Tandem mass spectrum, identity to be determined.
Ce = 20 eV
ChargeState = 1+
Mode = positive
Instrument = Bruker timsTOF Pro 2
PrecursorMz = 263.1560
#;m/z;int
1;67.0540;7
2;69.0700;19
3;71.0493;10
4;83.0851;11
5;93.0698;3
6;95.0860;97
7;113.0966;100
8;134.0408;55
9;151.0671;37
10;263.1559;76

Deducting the [M+H]+ adduct from the precursor gives 263.1560 - 1.0073 = 262.1487 Da.
10 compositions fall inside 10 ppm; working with C15H19FN2O (+2.2 ppm; RDBE 7).
Fragment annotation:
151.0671 C8H8FN2+, loss of C7H12O
134.0408 C8H5FN+, loss of C7H15NO
113.0966 C7H13O+, loss of C8H7FN2
95.0860 C7H11+, loss of C8H9FN2O
69.0700 C5H9+, loss of C10H11FN2O
The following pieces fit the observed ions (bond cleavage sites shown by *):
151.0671 *NCc1ccc(F)c(C#N)c1
134.0408 *Cc1ccc(F)c(C#N)c1
113.0966 *C(C)C1CCOCC1
The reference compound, c1(C#N)cc(CNC(C)C2CCOCC2)ccc1F, has the formula C15H19FN2O.
